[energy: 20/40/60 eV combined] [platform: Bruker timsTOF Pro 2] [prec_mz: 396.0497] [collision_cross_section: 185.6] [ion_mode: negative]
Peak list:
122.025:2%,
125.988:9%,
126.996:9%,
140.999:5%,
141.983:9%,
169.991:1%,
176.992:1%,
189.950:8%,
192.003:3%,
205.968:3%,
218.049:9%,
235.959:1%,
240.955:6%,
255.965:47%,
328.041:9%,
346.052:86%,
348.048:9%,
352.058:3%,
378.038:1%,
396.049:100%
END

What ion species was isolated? [M-H]-
Exact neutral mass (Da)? 397.0562
Assign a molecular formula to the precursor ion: C15H17ClF2NO5S-
Peak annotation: 352.058 C14H17ClF2NO3S-; 346.052 C14H17ClNO5S-; 328.041 C14H15ClNO4S-; 255.965 C7H5ClF2NO3S-; 240.955 C7H4ClF2O3S-; 218.049 C8H12NO4S-; 189.950 C6H3ClO3S-; 126.996 C6H4ClO-
Annotate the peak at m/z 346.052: C14H17ClNO5S-
Determine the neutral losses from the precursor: CO2 (carbon dioxide) to 352.058
Which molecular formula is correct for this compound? C15H18ClF2NO5S
What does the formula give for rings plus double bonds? 6
Which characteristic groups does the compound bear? carboxylic acid, sulfonamide, benzene ring, piperidine, aryl chloride
Suggested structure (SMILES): O=C(O)CCC1CCN(S(=O)(=O)c2ccc(OC(F)F)c(Cl)c2)CC1
